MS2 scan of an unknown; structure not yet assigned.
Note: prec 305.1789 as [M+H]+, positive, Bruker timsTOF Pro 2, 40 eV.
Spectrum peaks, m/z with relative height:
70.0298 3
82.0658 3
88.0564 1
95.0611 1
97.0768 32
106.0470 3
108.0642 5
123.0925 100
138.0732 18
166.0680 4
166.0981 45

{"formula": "C13H22F2N4O2", "smiles": "c1(C)nn(C)cc1C(C)NC(=O)N(CCOC)CC(F)F", "name": "3-(2,2-difluoroethyl)-1-[1-(1,3-dimethyl-1H-pyrazol-4-yl)ethyl]-3-(2-methoxyethyl)urea"}
